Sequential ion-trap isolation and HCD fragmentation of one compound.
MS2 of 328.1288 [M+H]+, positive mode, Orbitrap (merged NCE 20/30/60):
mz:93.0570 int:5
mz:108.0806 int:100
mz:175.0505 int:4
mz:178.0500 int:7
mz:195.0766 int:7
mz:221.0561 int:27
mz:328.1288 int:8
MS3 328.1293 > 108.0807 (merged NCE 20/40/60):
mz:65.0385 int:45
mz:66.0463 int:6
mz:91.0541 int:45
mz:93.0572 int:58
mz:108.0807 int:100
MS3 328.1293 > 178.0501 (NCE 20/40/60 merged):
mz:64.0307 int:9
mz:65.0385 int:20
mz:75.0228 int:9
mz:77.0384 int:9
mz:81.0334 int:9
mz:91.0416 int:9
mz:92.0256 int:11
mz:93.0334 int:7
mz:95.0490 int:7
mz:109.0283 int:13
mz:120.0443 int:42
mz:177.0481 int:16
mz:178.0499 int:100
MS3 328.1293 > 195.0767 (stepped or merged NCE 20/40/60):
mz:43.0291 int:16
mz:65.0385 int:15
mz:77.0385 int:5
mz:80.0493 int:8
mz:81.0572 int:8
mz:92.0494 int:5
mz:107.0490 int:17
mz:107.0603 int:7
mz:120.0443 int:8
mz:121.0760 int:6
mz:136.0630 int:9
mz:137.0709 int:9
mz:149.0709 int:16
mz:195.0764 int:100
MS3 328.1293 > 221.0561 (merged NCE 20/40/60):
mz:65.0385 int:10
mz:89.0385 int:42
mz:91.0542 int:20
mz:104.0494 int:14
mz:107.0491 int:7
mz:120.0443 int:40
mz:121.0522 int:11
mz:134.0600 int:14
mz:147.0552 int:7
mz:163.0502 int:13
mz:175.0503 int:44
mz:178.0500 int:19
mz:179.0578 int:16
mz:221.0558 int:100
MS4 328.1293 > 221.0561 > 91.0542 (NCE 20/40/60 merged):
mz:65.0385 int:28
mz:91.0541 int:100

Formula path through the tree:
C17H18N3O4+ -(C10H8N2O4)-> C7H10N+
C17H18N3O4+ -(C8H10N2O)-> C9H8NO3+
C17H18N3O4+ -(C8H7NO)-> C9H11N2O3+
C17H18N3O4+ -(C7H9N)-> C10H9N2O4+ -(C3H2N2O4)-> C7H7+
- Molecular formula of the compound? C17H17N3O4
- Best-matching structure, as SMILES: Cc1ccc(NC(=O)NN=Cc2ccc(OCC(=O)O)cc2)cc1
